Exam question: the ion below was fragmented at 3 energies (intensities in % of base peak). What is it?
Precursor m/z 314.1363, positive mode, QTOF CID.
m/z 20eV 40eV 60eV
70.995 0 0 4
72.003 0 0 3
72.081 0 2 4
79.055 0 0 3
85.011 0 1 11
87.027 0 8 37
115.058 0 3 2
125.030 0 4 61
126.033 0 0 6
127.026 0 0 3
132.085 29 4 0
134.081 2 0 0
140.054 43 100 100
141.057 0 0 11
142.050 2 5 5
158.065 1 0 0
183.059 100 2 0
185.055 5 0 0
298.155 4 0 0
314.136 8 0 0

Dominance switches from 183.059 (C8H11N2OS+) to 140.054 (C7H10NS+) across the collision energy range.
{"adduct": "[M+H]+", "fragments": "183.059 C8H11N2OS+; 140.054 C7H10NS+; 132.085 C6H14NS+; 125.030 C6H7NS+; 87.027 C4H7S+; 85.011 C4H5S+", "formula": "C14H23N3OS2", "smiles": "CCc1cnc(C(C)NC(=O)N2CCSC(C)(C)C2)s1"}
